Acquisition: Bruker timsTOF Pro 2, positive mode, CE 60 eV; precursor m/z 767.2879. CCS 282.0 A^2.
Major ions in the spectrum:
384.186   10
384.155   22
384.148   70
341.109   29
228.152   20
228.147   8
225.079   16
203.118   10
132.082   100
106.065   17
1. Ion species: [2M+H]+
2. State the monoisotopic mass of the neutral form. 383.1401
3. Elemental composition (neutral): C21H22ClN3O2
4. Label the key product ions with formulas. 384.148 C21H23ClN3O2+, 225.079 C11H14ClN2O+, 203.118 C12H15N2O+, 132.082 C9H10N+, 106.065 C7H8N+
5. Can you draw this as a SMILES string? O=C1Nc2ccccc2CCC1N1CCN(C(=O)c2cccc(Cl)c2)CC1
